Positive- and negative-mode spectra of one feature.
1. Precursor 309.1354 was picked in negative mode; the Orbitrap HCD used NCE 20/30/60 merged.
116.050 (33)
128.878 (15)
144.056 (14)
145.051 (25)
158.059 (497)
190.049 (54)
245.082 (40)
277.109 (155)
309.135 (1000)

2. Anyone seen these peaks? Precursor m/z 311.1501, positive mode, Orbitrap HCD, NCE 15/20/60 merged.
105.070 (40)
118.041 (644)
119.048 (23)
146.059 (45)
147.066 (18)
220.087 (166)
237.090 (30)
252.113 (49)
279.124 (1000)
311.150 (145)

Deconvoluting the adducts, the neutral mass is 310.1427 from 309.1354 as [M-H]-; 310.1428 from 311.1501 as [M+H]+.
formula: C17H18N4O2
fragments: from the [M+H]+ precursor, 279.124 C16H15N4O+; 146.059 C7H6N4+; 118.041 C8H6O+; 105.070 C8H9+
smiles: COc1ccccc1C(CNc1ncnc2cnccc12)OC
